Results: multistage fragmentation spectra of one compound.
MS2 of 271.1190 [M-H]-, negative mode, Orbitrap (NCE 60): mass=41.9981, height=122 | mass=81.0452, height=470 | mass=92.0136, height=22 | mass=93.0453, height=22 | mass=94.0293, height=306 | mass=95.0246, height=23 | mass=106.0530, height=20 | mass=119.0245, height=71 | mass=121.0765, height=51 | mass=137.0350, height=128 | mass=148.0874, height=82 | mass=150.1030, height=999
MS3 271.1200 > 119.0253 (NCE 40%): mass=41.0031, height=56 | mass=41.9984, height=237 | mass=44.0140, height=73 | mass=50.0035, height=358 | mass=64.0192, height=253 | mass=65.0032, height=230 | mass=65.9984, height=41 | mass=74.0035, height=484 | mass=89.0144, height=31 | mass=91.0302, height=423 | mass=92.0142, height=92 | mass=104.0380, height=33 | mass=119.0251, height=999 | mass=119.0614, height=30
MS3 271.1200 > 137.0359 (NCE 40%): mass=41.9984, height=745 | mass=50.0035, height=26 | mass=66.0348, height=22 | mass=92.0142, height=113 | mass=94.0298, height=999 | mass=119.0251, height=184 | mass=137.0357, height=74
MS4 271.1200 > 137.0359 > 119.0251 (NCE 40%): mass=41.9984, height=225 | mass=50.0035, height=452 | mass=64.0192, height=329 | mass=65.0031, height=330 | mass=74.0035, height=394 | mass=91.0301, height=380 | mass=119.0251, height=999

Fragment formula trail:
C14H15N4O2- -(C8H12N2O)-> C6H3N2O-
C14H15N4O2- -(C8H10N2)-> C6H5N2O2- -(H2O)-> C6H3N2O-
{"formula": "C14H16N4O2", "smiles": "O=C(c1ccc[nH]c1=O)N1CCCC(c2ccn[nH]2)C1"}
